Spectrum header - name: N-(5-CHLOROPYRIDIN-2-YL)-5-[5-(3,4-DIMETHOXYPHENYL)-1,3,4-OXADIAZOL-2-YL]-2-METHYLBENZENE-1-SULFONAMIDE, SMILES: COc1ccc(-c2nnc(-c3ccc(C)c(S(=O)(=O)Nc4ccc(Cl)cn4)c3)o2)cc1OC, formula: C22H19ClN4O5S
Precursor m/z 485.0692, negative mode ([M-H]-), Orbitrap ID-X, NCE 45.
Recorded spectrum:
msms <- data.frame(moz = c(206.0715, 306.0103, 385.1300, 242.0481, 125.9983, 315.0436, 189.9601, 370.1065),
  ab = c(100, 64, 44, 37, 34, 17, 17, 13))
